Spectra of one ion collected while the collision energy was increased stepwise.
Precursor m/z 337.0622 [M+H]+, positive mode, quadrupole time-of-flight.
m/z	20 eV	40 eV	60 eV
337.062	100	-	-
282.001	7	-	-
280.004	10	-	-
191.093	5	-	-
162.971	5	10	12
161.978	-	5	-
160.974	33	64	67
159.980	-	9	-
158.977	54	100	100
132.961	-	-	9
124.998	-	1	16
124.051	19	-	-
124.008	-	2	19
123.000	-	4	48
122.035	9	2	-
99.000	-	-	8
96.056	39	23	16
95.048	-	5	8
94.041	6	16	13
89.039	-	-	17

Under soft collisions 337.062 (C15H15Cl2N4O+) leads; under hard collisions 158.977 (C7H5Cl2+) leads.
{"fragments": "280.004 C12H8Cl2N3O+, 158.977 C7H5Cl2+, 124.051 C5H6N3O+, 124.008 C7H5Cl+, 123.000 C7H4Cl+, 96.056 C4H6N3+, 94.041 C4H4N3+, 89.039 C7H5+", "formula": "C15H14Cl2N4O", "smiles": "Nc1nccnc1C(=O)N(Cc1ccc(Cl)c(Cl)c1)C1CC1", "name": "3-amino-N-cyclopropyl-N-[(3,4-dichlorophenyl)methyl]pyrazine-2-carboxamide"}
